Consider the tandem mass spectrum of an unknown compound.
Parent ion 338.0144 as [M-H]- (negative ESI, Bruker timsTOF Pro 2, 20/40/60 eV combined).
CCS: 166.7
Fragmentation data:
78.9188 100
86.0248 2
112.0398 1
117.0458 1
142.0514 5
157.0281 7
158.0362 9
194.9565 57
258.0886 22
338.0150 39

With [M-H]- as the ion type, we get M = 338.0144 + 1.0073 = 339.0217.
The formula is C13H14BrN3O3 (-0.5 ppm, RDBE 8).
The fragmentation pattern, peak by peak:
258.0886 C13H12N3O3-, loss of hydrogen bromide (BrH)
194.9565 C7H4BrN2-, loss of C6H9NO3
158.0362 C8H4N3O-, loss of C5H9BrO2
142.0514 C6H8NO3-, loss of C7H5BrN2
78.9188 Br-, loss of C13H13N3O3; bromide
Candidate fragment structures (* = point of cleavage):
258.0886 *c1cccn2ncc(C(=O)NC3CCOCC3O)c12
194.9565 *c1cnn2cccc(Br)c12
158.0362 *NC(=O)c1cnn2cccc(*)c12
142.0514 *C(=O)NC1CCOCC1O
Candidate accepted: O=C(NC1CCOCC1O)c1cnn2cccc(Br)c12, C13H14BrN3O3.
